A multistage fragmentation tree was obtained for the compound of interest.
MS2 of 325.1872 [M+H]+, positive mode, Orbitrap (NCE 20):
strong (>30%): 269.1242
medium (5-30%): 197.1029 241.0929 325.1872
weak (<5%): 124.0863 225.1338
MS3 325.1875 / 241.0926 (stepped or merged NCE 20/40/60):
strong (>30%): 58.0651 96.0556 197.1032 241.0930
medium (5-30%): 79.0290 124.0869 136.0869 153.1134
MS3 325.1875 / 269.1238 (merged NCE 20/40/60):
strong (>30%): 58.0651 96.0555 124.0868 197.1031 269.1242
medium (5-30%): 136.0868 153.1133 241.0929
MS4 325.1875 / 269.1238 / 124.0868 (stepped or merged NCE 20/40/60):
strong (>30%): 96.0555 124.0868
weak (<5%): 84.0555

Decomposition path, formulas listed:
C15H25N4O4+, minus C6H12 gives C9H13N4O4+
C15H25N4O4+, minus C4H8 gives C11H17N4O4+, minus C5H7NO4 gives C6H10N3+
Formula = C15H24N4O4
Smiles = CCOC(=O)n1nc(N)c2c1C(C)(C)N(C(=O)OC(C)(C)C)C2
